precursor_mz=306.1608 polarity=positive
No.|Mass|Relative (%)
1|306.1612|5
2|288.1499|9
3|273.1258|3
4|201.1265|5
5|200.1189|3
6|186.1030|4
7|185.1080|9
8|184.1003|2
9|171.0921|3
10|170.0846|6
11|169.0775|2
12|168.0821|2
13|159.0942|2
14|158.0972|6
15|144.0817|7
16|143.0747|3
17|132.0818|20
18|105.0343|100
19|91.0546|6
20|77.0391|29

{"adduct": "[M+H]+", "candidate_formulas": "C16H20FN3O2 (-1.4 ppm), C19H19N3O (+2.3 ppm), C8H22ClF2N7O (-2.4 ppm), C11H23N5O3S (+4.5 ppm); 22 CHNOPSFCl formulas within 10 ppm", "formula": "C19H19N3O", "precursor_ion": "C19H20N3O+", "fragments": "185.1080 C12H13N2+, 105.0343 C7H5O+, 77.0391 C6H5+", "diagnostic_ions": "105.0343 = benzoyl; 77.0391 = phenyl", "smiles": "C(=O)(Nc1c(C)nn(-c2ccc(C)cc2)c1C)c1ccccc1", "instrument": "Bruker timsTOF Pro 2", "collision_energy": "40 eV", "ccs": "180.7"}
